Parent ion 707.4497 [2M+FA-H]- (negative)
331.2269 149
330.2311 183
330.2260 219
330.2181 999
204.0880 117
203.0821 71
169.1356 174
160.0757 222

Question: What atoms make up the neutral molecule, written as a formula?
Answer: C19H29N3O2
Question: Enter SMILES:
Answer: N(C(=O)NCCc1ccc(NC(C)=O)cc1)C1CC(C)CC(C)C1
Question: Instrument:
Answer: Bruker timsTOF Pro 2
Question: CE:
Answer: 60 eV
Question: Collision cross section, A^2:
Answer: 264.3
